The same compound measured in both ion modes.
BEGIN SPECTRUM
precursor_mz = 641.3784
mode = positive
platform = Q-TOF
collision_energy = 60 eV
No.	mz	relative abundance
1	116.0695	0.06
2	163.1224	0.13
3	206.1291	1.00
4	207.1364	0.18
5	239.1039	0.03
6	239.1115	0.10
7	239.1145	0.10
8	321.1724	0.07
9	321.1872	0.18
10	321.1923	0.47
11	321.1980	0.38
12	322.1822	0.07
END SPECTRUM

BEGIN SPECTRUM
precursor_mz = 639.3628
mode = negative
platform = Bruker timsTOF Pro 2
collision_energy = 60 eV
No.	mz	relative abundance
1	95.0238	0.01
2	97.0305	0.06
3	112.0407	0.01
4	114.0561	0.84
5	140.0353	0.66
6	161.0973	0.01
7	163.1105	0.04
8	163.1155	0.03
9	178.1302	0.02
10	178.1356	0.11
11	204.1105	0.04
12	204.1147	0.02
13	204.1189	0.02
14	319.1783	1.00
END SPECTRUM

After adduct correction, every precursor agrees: 320.1856 from 641.3784 as [2M+H]+, 320.1850 from 639.3628 as [2M-H]-.
formula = C16H24N4O3
fragments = from the [2M+H]+ precursor, 321.1923 C16H25N4O3+, 239.1145 C10H15N4O3+, 206.1291 C11H16N3O+, 163.1224 C10H15N2+, 116.0695 C5H10NO2+
smiles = O=C(O)C1CC(NC(=O)Nc2cn(C)nc2C2CCCCC2)C1
name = 3-{[(3-cyclohexyl-1-methyl-1H-pyrazol-4-yl)carbamoyl]amino}cyclobutane-1-carboxylic acid
